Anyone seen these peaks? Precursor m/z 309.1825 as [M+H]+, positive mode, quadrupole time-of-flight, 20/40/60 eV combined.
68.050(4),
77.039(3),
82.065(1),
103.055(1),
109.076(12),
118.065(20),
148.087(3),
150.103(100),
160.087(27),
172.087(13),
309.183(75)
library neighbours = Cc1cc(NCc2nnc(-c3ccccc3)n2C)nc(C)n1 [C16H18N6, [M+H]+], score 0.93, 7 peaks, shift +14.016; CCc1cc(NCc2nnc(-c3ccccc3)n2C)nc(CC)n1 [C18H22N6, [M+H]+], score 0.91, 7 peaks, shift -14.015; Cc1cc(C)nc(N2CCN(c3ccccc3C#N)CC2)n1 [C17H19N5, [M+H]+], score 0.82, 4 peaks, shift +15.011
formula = C17H20N6
diagnostic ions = 77.039 = phenyl
rdbe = 11
smiles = n1c(C)nc(C)c(C)c1NCc1nnc(-c2ccccc2)n1C
